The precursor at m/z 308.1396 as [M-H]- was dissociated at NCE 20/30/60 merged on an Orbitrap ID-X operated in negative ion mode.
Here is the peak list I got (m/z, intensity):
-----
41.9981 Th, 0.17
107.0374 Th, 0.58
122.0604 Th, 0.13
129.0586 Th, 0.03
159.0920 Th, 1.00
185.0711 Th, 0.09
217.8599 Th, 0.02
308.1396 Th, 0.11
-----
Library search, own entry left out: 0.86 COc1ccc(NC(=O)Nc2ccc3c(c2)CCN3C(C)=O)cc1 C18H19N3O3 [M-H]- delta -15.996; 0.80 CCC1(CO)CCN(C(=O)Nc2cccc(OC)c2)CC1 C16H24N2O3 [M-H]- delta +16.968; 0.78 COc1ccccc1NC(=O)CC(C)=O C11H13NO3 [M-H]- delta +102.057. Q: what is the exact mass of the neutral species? 309.1477. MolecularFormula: C18H19N3O2. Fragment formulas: 185.0711 C11H9N2O-, 159.0920 C10H11N2-, 129.0586 C9H7N-, 122.0604 C7H8NO-, 107.0374 C6H5NO-, 41.9981 CNO-. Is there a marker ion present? 41.9981 = cyanate. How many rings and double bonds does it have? 11. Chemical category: Benzenoids > Benzene and substituted derivatives. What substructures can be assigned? methoxy, urea, benzene ring, indole. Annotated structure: C(Cc1c[nH]c2ccccc12)NC(=O)Nc1ccccc1OC. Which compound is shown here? 1-[2-(1H-indol-3-yl)ethyl]-3-(2-methoxyphenyl)urea.
